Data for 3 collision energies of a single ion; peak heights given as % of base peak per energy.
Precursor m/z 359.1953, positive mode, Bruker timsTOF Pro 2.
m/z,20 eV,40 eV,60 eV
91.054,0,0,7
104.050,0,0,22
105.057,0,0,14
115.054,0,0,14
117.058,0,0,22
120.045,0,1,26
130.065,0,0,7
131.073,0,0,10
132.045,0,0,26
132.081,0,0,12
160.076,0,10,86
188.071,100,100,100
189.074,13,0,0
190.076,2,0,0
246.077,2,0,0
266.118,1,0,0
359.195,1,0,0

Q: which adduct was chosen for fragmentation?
[M+H]+
Which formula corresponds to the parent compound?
C20H26N2O4
What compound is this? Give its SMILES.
c1(C(=O)OCC(=O)N2CC(C)CC(C)C2)ccc(N2CCCC2=O)cc1
